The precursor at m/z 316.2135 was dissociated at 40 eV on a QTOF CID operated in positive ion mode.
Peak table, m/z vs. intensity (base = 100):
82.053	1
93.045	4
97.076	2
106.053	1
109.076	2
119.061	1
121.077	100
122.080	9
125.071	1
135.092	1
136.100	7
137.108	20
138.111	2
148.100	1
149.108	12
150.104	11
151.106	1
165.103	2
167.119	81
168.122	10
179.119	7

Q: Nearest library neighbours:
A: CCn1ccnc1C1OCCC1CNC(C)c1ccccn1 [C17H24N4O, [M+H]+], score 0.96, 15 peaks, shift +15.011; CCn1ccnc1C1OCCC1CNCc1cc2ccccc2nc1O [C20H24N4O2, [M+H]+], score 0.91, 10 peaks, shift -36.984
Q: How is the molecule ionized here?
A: [M+H]+
Q: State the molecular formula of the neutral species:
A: C17H25N5O
Q: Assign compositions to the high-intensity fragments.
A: 179.119 C10H15N2O+; 167.119 C9H15N2O+; 150.104 C8H12N3+; 149.108 C9H13N2+; 137.108 C8H13N2+; 136.100 C8H12N2+; 121.077 C7H9N2+; 93.045 C5H5N2+
Q: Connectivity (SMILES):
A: CCn1ccnc1C1OCCC1CNC(C)c1nccnc1C
Q: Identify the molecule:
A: {[(2R,3S)-2-(1-ethyl-1H-imidazol-2-yl)oxolan-3-yl]methyl}[1-(3-methylpyrazin-2-yl)ethyl]amine
